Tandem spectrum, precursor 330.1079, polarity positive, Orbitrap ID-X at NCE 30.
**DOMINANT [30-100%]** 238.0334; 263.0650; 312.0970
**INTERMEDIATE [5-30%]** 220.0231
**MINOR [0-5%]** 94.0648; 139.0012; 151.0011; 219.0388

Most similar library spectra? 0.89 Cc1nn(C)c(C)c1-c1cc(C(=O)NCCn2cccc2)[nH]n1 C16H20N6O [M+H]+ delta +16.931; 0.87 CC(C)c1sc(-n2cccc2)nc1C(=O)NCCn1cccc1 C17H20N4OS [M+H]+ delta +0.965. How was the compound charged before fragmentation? [M+H]+. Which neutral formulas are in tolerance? C12H11F4N7 (-1.8 ppm), C11H24ClN3O2S2 (+2.4 ppm), C17H16FN3OS (+2.5 ppm), C10H24N3O3PS2 (+2.9 ppm); 26 CHNOPSFCl formulas within 5 ppm. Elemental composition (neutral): C17H16FN3OS. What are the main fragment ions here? 312.0970 C17H15FN3S+; 263.0650 C13H12FN2OS+; 220.0231 C11H7FNOS+. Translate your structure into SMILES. Cc1nc(C(=O)NCCn2cccc2)c(-c2ccc(F)cc2)s1.
